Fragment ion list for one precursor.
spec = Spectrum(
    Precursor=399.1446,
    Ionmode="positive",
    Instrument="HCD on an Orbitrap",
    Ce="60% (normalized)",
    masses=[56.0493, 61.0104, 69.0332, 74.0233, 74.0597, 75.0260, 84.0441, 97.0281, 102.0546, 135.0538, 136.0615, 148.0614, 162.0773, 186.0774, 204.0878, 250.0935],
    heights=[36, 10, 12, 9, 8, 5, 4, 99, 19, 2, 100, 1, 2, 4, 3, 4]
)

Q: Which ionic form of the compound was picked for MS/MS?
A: [M]+
Q: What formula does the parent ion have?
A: C15H23N6O5S+
Q: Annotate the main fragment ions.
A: 136.0615 C5H6N5+, 102.0546 C4H8NO2+, 97.0281 C5H5O2+, 69.0332 C4H5O+, 56.0493 C3H6N+
Q: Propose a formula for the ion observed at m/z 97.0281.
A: C5H5O2+
Q: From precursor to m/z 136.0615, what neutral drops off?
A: C10H17NO5S
Q: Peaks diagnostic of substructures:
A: 136.0615 = protonated adenine
Q: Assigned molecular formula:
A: C15H23N6O5S+
Q: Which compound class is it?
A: Nucleosides, nucleotides, and analogues > 5-deoxyribonucleosides > 5-deoxy-5-thionucleosides
Q: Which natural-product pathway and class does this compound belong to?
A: Carbohydrates / Nucleosides
Q: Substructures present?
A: carboxylic acid, alcohol, primary amine, imidazole, pyrimidine
Q: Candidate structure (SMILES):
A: C[S+](CCC(N)C(=O)O)CC1OC(n2cnc3c(N)ncnc32)C(O)C1O
Q: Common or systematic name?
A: S-adenosyl-L-methionine
Q: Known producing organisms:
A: Homo sapiens, Arabidopsis thaliana
